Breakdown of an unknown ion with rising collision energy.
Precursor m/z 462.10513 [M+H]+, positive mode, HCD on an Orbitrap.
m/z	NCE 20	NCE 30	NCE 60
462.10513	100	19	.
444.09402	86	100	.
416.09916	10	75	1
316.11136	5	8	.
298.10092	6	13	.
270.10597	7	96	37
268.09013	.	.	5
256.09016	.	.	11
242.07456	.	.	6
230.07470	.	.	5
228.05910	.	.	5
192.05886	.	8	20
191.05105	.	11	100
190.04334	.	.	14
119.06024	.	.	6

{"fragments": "444.09402 C22H20ClFN3O2S+, 416.09916 C21H20ClFN3OS+, 298.10092 C16H16N3OS+, 270.10597 C15H16N3S+, 256.09016 C14H14N3S+, 192.05886 C9H10N3S+, 190.04334 C9H8N3S+", "formula": "C22H21ClFN3O3S", "smiles": "OC(=O)C1(Cc2cccc(Nc3nccs3)n2)CCC(Oc2cccc(Cl)c2F)CC1"}
